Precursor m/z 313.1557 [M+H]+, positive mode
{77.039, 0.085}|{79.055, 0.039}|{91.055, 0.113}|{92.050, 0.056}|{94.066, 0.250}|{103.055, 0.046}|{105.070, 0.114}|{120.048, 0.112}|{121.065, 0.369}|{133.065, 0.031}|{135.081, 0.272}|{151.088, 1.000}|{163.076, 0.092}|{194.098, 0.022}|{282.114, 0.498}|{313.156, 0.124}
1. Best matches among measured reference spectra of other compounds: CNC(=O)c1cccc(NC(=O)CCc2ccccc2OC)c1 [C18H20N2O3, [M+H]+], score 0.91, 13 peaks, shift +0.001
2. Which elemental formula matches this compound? C18H20N2O3
3. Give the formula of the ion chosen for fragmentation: C18H21N2O3+
4. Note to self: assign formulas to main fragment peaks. 282.114 C17H16NO3+; 151.088 C8H11N2O+; 135.081 C9H11O+; 121.065 C8H9O+; 94.066 C6H8N+
5. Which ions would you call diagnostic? 91.055 = benzyl/tropylium; 77.039 = phenyl
6. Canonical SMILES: CNC(=O)c1cccc(NC(=O)CCc2cccc(OC)c2)c1
7. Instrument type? Bruker timsTOF Pro 2
8. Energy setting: stepped 20/40/60 eV
